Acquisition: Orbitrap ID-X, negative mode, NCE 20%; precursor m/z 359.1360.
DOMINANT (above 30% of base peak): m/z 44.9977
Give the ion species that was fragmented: [M+HCOO]-. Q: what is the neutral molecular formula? C16H18N4O3. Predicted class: Phenylpropanoids and polyketides > Coumarins and derivatives. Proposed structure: O=c1oc2ccccc2c2c1nnn2CCCN1CCOCC1. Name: 1-[3-(4-morpholinyl)propyl]chromeno[3,4-d][1,2,3]triazol-4(1H)-one.
